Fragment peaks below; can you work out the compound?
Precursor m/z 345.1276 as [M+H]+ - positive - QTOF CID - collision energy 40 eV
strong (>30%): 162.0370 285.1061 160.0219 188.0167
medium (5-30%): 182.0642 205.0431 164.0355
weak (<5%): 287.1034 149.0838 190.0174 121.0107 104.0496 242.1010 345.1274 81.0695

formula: C18H20N2O3S
smiles: c1ccc(-c2ncc(C(=O)NC3(C(=O)OC)CCCCC3)s2)cc1
